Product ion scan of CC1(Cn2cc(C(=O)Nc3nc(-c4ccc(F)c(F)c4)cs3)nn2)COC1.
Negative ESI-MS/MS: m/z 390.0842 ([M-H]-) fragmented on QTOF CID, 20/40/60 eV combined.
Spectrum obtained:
high at m/z 210.0072, 211.0148 [C9H5F2N2S-], 235.0150.
mid at m/z 168.9929, 196.0038 [C9H4F2NS-], 208.9989 [C9H3F2N2S-], 304.0721, 362.0774, 390.0841 [C17H14F2N5O2S-].
low at m/z 203.0424, 218.0537, 249.0174.
